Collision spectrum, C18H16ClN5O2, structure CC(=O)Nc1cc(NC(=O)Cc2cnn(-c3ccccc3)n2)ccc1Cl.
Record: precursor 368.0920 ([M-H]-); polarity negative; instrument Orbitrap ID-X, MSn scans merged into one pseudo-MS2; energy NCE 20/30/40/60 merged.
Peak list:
41.998 2, 64.007 4, 65.998 7, 90.035 2, 91.043 14, 92.050 3, 102.035 9, 107.013 4, 117.046 2, 131.061 17,
147.057 3, 158.072 15, 183.033 4, 184.052 100, 209.012 23, 368.092 20
